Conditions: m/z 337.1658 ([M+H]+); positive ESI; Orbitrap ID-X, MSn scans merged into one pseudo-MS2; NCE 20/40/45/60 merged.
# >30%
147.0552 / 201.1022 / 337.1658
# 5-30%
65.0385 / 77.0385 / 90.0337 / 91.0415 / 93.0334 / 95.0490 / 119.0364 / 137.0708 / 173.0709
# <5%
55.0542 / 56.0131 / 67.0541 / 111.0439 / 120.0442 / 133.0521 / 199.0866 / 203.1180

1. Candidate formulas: C19H20N4O2 (-0.3 ppm), C14H21ClN8 (+2.2 ppm), C14H20F4N4O (+3.6 ppm); 22 CHNOPSFCl formulas within 5 ppm
2. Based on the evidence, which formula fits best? C19H20N4O2
3. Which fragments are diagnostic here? 77.0385 = phenyl
4. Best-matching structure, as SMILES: C(Oc1ccc(C2CC2)nn1)C1CCN(c2nc3ccccc3o2)C1
